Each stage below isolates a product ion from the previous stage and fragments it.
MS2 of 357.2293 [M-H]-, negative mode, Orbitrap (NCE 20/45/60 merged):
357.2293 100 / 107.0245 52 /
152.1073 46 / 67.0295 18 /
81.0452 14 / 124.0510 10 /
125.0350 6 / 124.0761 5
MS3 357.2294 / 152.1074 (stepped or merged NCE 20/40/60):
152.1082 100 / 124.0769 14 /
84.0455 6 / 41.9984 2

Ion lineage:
C20H29N4O2-, minus C11H15N3O gives C9H14NO-
Formula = C20H30N4O2
Smiles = CN(C(=O)C1CC2(CCC2)C1)C1CCCN(C(=O)Cc2ccn[nH]2)CC1
